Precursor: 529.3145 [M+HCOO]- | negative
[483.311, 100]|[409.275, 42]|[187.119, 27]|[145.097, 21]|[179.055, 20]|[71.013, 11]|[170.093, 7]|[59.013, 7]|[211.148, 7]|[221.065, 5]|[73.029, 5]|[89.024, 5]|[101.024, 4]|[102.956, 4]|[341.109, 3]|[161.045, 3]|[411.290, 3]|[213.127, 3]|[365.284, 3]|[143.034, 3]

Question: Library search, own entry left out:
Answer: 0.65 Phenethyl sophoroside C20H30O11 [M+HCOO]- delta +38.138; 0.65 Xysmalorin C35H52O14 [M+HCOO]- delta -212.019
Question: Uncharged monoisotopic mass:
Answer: 484.3189
Question: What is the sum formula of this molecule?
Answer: C30H44O5
Question: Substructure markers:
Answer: 59.013 = acetate or sugar cross-ring ion
Question: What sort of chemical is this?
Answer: Lipids and lipid-like molecules > Prenol lipids
Question: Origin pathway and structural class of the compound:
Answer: Terpenoids > Triterpenoids
Question: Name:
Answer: Poricoic acid B
Question: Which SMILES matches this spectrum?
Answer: C=C(C)C1CC=C2C(=CCC3(C)C(C(CCC=C(C)C)C(=O)O)C(O)CC23C)C1(C)CCC(=O)O
Question: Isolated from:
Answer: Wolfiporia extensa
Question: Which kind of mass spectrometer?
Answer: Orbitrap ID-X
Question: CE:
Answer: NCE 20/30/60 merged
